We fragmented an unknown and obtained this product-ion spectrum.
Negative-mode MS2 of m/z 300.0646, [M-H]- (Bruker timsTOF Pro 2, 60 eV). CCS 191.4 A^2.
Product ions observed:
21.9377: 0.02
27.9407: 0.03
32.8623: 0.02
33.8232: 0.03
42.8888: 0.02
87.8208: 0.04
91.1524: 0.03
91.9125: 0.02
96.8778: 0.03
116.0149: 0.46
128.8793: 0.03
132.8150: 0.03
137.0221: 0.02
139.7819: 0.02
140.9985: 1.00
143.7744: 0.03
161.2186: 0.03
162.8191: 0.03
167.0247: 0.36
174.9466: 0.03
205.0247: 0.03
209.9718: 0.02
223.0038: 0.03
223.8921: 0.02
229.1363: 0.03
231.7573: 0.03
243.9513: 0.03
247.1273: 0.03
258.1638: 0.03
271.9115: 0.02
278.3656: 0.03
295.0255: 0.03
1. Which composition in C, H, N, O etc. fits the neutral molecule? C13H16ClNO5
2. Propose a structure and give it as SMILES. COC(C)(C)C(=O)Nc1ccc(OCC(=O)O)c(Cl)c1
